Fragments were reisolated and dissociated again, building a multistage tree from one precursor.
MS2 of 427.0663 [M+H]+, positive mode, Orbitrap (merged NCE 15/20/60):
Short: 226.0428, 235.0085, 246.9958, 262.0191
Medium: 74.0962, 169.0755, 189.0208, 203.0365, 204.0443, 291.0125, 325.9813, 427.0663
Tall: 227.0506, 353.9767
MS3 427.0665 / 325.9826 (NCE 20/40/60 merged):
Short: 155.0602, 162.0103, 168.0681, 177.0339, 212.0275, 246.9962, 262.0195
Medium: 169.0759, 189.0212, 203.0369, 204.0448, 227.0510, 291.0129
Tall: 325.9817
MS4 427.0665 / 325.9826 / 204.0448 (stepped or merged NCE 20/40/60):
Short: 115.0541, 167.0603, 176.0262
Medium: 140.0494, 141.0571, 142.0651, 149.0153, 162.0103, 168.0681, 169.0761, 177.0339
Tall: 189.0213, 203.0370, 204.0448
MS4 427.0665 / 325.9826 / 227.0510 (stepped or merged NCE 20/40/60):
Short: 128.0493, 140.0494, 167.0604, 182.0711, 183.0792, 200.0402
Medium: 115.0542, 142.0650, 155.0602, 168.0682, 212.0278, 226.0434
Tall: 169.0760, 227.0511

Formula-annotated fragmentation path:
C17H20ClN4O3S2+, minus C5H11NO gives C12H9ClN3O2S2+, minus ClO2S gives C12H9N3S+
FORMULA	C17H19ClN4O3S2
SMILES	CCN(CC)C(=O)CSc1ncc2c(n1)-c1cc(Cl)ccc1N(C)S2(=O)=O
